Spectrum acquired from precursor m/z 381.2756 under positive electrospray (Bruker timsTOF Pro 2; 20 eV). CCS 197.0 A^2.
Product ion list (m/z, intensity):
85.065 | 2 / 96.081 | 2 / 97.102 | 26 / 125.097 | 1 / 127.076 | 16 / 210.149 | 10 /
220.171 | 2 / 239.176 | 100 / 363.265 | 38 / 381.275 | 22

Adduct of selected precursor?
[M+H]+
What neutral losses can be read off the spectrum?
H2O (water) to 363.265
What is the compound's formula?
C21H36N2O4
Which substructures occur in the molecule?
amide, alcohol, methoxy, piperidine
Translate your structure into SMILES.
CCC1(C(=O)N2CCC(O)(CNC(=O)C3(CCOC)CC3)CC2)CCCC1
